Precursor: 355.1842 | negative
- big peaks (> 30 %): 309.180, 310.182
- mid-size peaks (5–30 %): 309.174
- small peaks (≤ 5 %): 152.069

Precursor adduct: [M+HCOO]-. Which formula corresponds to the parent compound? C17H24F2N2O. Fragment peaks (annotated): 309.180 C17H23F2N2O-. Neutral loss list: CH2O2 (formic acid from the adduct) to 309.180. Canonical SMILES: C(C)(NC(=O)C(N)CC1CCCCC1)c1ccc(F)c(F)c1. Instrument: Bruker timsTOF Pro 2. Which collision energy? 20 eV. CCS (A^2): 183.4.
